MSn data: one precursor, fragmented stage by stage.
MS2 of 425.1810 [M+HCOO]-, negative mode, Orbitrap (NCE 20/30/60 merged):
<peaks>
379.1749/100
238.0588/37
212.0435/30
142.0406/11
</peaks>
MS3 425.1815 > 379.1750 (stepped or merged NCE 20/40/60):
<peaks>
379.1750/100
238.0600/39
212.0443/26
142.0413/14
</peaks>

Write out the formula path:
C20H24F3N4O3- -(CH2O2)-> C19H22F3N4O-
{"formula": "C19H23F3N4O", "smiles": "FC(F)(F)c1nc(NC2CCN(CC3CCCO3)CC2)c2ccccc2n1"}
